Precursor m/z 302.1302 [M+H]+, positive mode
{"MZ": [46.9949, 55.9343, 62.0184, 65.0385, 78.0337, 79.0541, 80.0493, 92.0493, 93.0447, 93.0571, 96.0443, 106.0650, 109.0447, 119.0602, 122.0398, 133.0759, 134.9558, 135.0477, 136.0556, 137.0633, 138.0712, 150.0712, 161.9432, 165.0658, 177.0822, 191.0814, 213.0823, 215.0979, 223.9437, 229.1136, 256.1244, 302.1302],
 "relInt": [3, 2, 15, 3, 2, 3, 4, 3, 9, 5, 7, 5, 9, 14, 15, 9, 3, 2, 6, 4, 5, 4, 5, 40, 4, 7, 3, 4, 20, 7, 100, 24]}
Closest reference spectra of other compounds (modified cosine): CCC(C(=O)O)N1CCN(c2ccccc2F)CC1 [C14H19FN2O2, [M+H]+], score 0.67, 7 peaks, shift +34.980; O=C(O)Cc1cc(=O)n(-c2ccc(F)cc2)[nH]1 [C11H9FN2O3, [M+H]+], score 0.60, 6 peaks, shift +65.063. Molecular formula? C16H16FN3O2. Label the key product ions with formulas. 256.1244 C15H15FN3+, 165.0658 C8H9N2O2+, 133.0759 C8H9N2+, 122.0398 C7H5FN+, 119.0602 C7H7N2+. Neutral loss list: CH2O2 (formic acid (or H2O + CO)) to 256.1244. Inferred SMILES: O=C(O)c1cccc(N2CCN(c3ccc(F)cc3)CC2)n1. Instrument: Orbitrap ID-X, MSn scans merged into one pseudo-MS2. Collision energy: merged NCE 20/30/40/60.
